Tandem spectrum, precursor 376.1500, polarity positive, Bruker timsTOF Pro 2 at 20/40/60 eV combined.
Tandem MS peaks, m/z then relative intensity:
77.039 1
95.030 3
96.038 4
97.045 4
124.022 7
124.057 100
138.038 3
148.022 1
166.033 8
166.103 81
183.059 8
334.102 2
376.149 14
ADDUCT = [M+H]+
FORMULA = C19H22FN3O2S
GROUPS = amide; aniline nitrogen; thioether; benzene ring; aryl fluoride
SMILES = CC(C)N(CC(=O)Nc1ccccc1SCC(N)=O)c1ccc(F)cc1
